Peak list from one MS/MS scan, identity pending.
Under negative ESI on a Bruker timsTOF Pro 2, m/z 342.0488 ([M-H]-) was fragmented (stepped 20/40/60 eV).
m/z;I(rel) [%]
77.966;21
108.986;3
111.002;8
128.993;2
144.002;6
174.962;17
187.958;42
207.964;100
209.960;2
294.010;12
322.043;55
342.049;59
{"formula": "C14H15ClFN3O2S", "name": "4-chloro-2-fluoro-N-({4H,5H,6H,7H-pyrazolo[1,5-a]pyridin-3-yl}methyl)benzene-1-sulfonamide", "smiles": "C1CCCn2ncc(CNS(=O)(=O)c3ccc(Cl)cc3F)c21"}
